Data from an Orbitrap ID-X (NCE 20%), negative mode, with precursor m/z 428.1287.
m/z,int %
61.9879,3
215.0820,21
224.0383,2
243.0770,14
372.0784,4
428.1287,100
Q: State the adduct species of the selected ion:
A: [M-H]-
Q: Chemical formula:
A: C21H23N3O5S
Q: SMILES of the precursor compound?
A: COc1ccc(-c2c(C)noc2NC(C)=O)cc1S(=O)(=O)N(C)c1ccc(C)cc1
Q: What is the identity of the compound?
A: N-(4-{4-METHOXY-3-[METHYL(4-METHYLPHENYL)SULFAMOYL]PHENYL}-3-METHYL-1,2-OXAZOL-5-YL)ACETAMIDE
